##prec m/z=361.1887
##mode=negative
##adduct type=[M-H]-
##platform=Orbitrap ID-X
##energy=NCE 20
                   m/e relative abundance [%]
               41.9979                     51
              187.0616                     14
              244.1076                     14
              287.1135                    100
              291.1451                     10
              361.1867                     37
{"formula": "C18H26N4O4", "groups": "amide; carbamate; pyridine", "smiles": "CC(C)C(=O)Nc1ncccc1C(=O)NC1CN(C(=O)OC(C)(C)C)C1", "name": "tert-butyl 3-[2-(2-methylpropanamido)pyridine-3-amido]azetidine-1-carboxylate"}
